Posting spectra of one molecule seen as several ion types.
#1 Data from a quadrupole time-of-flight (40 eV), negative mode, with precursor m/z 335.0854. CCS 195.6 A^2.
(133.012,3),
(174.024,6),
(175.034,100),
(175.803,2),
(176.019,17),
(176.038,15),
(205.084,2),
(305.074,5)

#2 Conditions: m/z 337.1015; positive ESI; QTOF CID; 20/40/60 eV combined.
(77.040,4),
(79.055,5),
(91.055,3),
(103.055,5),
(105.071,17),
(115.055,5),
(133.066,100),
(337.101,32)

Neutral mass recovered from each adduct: 336.0927 from 335.0854 as [M-H]-, 336.0942 from 337.1015 as [M+H]+.
State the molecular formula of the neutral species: C19H16N2O2S
For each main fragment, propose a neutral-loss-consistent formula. from the [M+H]+ precursor, 133.066 C9H9O+; 115.055 C9H7+; 105.071 C8H9+; 103.055 C8H7+; 79.055 C6H7+
Can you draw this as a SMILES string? O=C(Nc1nc(-c2ccccc2)cs1)C1OCCc2ccccc21
